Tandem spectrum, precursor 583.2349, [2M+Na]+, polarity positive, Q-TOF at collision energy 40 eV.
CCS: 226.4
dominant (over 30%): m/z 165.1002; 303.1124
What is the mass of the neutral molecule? 280.1223. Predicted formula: C14H17FN2O3. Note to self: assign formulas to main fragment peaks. 165.1002 C7H14N2NaO+. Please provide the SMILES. NC(=O)CN(C(=O)c1c(O)cccc1F)C1CCCC1.
